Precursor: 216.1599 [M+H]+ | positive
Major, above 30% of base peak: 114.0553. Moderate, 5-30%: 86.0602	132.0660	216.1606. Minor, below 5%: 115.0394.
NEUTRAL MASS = 215.1521
CANDIDATE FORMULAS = C11H21NO3 (+2.2 ppm)
FORMULA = C11H21NO3
SMILES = CCCCCCOC(=O)CCC(=O)CN
NAME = Hexaminolevulinate
INSTRUMENT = Orbitrap ID-X
COLLISION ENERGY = 15% (normalized)
